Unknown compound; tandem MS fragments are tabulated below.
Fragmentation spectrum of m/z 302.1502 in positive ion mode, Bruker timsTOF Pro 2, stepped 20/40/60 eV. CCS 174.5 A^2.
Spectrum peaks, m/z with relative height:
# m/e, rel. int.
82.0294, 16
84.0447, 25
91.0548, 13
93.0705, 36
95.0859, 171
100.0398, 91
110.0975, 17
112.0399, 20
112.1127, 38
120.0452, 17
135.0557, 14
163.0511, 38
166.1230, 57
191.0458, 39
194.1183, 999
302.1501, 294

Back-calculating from [M+H]+, 302.1502 - 1.0073 yields a neutral mass of 301.1429 Da.
Against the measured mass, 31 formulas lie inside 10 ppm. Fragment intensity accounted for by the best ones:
C16H19N3O3 +0.9 ppm, 100%
C13H20FN3O4 -2.9 ppm, 95%
C10H20N7O2P +4.4 ppm, 100%
C14H24NO4P -4.6 ppm, 94%
C9H16FN9O2 +6.1 ppm, 98%
Equal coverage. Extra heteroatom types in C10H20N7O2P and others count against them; C16H19N3O3 stands (+0.9 ppm, RDBE 9).
Main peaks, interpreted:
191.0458 C9H7N2O3+, loss of C7H13N
166.1230 C10H16NO+, loss of C6H4N2O2
163.0511 C8H7N2O2+, loss of C8H13NO
112.1127 C7H14N+, loss of C9H6N2O3
95.0859 C7H11+, loss of C9H9N3O3
93.0705 C7H9+, loss of C9H11N3O3
Observed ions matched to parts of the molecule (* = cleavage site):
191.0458 *C(=O)CCc1nc(-c2ccoc2)no1
166.1230 *CCC(=O)N1CCC(C2CC2)C1
163.0511 *CCc1nc(-c2ccoc2)no1
112.1127 *N1CCC(C2CC2)C1
Output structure O=C(CCc1nc(-c2ccoc2)no1)N1CCC(C2CC2)C1, formula C16H19N3O3.
